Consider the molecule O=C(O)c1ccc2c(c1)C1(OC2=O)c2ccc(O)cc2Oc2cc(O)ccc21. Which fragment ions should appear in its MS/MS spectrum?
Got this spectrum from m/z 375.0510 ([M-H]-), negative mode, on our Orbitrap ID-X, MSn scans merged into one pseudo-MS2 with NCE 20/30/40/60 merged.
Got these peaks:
<peaks>
243.0809; 5 C18H11O-
245.0600; 2
257.0601; 2 C18H9O2-
259.0756; 5 C18H11O2-
285.0548; 25 C19H9O3-
286.0627; 27 C19H10O3-
287.0704; 100 C19H11O3-
329.0442; 7 C20H9O5-
330.0522; 33 C20H10O5-
331.0599; 51 C20H11O5-
375.0497; 14 C21H11O7-
</peaks>
